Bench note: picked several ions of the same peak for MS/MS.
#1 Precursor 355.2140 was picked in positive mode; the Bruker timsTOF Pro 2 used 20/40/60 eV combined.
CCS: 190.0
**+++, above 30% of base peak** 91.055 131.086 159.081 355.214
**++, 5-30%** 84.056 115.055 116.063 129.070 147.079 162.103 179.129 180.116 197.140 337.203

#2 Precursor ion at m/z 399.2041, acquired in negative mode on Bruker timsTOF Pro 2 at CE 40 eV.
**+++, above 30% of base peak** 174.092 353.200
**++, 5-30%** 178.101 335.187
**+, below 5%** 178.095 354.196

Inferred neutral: 354.2067 from 355.2140 as [M+H]+; 354.2059 from 399.2041 as [M+HCOO]-
Formula: C20H26N4O2
Fragments: from the [M+H]+ precursor, 162.103 C9H12N3+, 159.081 C11H11O+, 131.086 C10H11+, 116.063 C9H8+, 91.055 C7H7+
Smiles: Cc1ccc(C2CC2)c(C(=O)NCC2CC(c3nncn3C)CC2O)c1
